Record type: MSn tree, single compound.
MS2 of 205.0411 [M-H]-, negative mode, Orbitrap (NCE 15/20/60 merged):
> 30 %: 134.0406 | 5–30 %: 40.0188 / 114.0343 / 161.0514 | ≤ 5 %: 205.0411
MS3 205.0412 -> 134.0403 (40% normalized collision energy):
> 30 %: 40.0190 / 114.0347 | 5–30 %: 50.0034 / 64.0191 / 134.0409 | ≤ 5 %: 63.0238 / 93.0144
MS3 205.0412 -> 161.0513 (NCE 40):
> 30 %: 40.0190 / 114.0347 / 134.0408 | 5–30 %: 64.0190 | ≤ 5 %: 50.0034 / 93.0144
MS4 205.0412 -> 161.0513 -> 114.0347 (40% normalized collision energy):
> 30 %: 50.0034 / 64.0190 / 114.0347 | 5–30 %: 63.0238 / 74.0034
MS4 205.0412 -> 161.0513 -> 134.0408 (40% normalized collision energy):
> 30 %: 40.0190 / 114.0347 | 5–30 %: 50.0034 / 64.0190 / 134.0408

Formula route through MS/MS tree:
C10H6FN2O2- -(CO2)-> C9H6FN2- -(CH2FN)-> C8H4N-
C10H6FN2O2- -(CO2)-> C9H6FN2- -(CHN)-> C8H5FN-
- Molecular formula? C10H7FN2O2
- Substance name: 5-FLUORO-2-(1H-PYRAZOL-1-YL)BENZOIC ACID
- Molecular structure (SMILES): O=C(O)c1cc(F)ccc1-n1cccn1
